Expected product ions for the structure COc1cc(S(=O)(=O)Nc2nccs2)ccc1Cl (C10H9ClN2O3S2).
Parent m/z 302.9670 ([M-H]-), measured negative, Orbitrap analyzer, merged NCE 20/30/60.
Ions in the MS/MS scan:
    mz:97.994 | i:74
    mz:111.000 | i:120
    mz:141.010 | i:24
    mz:154.989 | i:21
    mz:204.972 | i:999
    mz:302.966 | i:449
